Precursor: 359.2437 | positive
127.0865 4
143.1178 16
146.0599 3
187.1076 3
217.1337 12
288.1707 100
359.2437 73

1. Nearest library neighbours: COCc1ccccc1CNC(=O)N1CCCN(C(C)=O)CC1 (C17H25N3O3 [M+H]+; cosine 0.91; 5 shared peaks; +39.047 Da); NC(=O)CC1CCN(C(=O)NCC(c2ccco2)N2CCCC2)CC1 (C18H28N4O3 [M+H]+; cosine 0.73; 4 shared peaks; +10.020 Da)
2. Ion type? [M+H]+
3. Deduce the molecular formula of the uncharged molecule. C20H30N4O2
4. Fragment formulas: 288.1707 C16H22N3O2+; 217.1337 C13H17N2O+; 146.0599 C9H8NO+; 143.1178 C7H15N2O+; 127.0865 C6H11N2O+
5. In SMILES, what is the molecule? CC(=O)N1CCCN(C(=O)NCC(c2ccccc2)N2CCCC2)CC1
6. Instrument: Orbitrap ID-X
7. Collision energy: NCE 20
